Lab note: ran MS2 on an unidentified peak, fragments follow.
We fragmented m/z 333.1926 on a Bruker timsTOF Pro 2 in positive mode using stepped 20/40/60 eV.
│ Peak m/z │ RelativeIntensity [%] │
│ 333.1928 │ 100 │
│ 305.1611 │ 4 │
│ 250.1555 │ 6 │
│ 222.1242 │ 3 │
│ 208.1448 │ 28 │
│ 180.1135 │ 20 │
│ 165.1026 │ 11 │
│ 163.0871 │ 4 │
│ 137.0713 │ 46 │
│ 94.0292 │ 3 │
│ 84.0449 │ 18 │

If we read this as [M+H]+, the neutral should be 333.1926 - 1.0073 = 332.1853 Da.
Formula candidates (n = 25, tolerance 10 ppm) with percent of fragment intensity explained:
C17H24N4O3 +1.5 ppm, 100%
C12H25ClN8O +4.0 ppm, 98%
C11H25N8O2P +4.6 ppm, 100%
Coverage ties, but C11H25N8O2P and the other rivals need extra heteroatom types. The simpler C17H24N4O3 is right (+1.5 ppm; RDBE 8).
Here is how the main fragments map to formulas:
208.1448 C11H18N3O+, loss of C6H7NO2
180.1135 C9H14N3O+, loss of C8H11NO2
165.1026 C9H13N2O+, loss of C8H12N2O2
137.0713 C7H9N2O+, loss of C10H16N2O2
84.0449 C4H6NO+, loss of C13H19N3O2
Assigned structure c1ccc(OCC)nc1N1CCN(C(=O)CC2CCC(=O)N2)CC1; molecular formula C17H24N4O3.
Stereochemistry: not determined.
